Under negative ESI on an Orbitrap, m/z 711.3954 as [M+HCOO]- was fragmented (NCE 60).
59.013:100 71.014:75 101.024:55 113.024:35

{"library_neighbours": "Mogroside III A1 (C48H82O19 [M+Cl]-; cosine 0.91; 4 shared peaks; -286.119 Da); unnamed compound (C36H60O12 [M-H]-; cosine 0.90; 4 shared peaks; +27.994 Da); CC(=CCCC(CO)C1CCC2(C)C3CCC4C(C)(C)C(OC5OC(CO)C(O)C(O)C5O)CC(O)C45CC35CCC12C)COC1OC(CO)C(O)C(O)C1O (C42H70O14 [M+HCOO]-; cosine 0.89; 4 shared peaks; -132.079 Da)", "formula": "C36H58O11", "fragments": "113.024 C5H5O3-, 101.024 C4H5O3-, 71.014 C3H3O2-, 59.013 C2H3O2-", "diagnostic_ions": "113.024 = hexuronic-acid or hexose ring fragment; 59.013 = acetate or sugar cross-ring ion", "rdbe": "8", "groups": "carboxylic acid, alcohol, glycoside", "name": "3-(Hexopyranosyloxy)-2,6,23-trihydroxyolean-12-en-28-oic acid", "smiles": "CC1(C)CCC2(C(=O)O)CCC3(C)C(=CCC4C5(C)CC(O)C(OC6OC(CO)C(O)C(O)C6O)C(C)(CO)C5C(O)CC43C)C2C1", "main_family": "Sapotaceae"}
